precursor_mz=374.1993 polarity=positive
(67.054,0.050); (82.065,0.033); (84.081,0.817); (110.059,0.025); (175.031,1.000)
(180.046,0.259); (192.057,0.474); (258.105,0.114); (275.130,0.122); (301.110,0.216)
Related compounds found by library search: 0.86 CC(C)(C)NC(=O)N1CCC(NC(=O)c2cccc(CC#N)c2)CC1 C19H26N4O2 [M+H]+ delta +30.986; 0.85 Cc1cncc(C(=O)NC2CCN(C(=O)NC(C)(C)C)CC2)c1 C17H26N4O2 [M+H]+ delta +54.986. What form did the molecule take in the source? [M+H]+. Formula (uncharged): C19H24FN5O2. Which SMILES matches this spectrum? CC(C)(C)NC(=O)N1CCC(NC(=O)c2cc3nccnc3cc2F)CC1. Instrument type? Bruker timsTOF Pro 2. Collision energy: 40 eV. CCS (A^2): 192.7.
